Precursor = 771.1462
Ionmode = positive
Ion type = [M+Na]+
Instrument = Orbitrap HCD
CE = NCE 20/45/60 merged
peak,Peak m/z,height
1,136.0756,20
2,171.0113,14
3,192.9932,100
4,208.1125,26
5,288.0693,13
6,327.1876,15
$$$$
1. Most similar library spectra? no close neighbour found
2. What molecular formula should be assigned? C37H36N2O9S3
3. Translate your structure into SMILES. CCN(Cc1cccc(S(=O)(=O)[O-])c1)c1ccc(C(=C2C=CC(=[N+](CC)Cc3cccc(S(=O)(=O)O)c3)C=C2)c2ccccc2S(=O)(=O)O)cc1
4. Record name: Brillant blue
